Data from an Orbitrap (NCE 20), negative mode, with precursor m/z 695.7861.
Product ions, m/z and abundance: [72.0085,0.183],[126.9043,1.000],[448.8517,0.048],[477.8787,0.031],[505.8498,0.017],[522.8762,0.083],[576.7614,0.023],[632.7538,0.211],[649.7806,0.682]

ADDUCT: [M+HCOO]-
FORMULA: C15H12I3NO4
DIAGNOSTIC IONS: 126.9043 = iodide
CLASS: Amino acids, peptides, and analogues
NAME: liothyronine
SMILES: NC(Cc1cc(I)c(Oc2ccc(O)c(I)c2)c(I)c1)C(=O)O
